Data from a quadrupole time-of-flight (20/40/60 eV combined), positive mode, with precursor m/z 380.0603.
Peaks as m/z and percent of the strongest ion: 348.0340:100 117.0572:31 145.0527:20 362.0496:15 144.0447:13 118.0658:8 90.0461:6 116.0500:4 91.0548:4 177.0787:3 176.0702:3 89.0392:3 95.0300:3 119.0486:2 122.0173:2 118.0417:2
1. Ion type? [M+H]+
2. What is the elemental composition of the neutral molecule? C17H14FNO6S
3. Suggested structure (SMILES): COC(=O)c1ccc2c(c1)CCN2S(=O)(=O)c1cc(C(=O)O)ccc1F
